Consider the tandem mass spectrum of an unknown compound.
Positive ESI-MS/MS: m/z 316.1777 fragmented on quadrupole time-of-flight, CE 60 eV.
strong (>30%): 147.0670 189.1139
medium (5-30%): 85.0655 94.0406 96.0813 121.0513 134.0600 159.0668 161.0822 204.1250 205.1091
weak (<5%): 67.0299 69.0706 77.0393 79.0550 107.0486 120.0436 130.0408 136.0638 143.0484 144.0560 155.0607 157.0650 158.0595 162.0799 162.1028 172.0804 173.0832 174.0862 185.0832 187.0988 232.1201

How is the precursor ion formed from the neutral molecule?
[M+H]+
Suggest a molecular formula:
C16H21N5O2
Compound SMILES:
COC(c1nc(-c2cnc(C3CCCC3)nc2N)no1)C1CC1
